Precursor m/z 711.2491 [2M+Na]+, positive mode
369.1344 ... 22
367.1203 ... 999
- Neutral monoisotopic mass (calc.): 344.1307
- Which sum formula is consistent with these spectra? C17H20N4O2S
- Instrument: Bruker timsTOF Pro 2
- Collision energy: 40 eV
- CCS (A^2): 243.9
